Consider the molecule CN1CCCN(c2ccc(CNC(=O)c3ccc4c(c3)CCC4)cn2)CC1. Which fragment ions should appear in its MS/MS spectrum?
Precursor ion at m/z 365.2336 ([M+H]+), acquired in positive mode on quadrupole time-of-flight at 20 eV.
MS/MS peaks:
mass | 72.0813 | 192.1501 | 204.1503 | 308.1762 | 365.2345
abundance | 5 | 7 | 100 | 19 | 87
label | C4H10N+ | C11H18N3+ | C12H18N3+ | C19H22N3O+ | C22H29N4O+
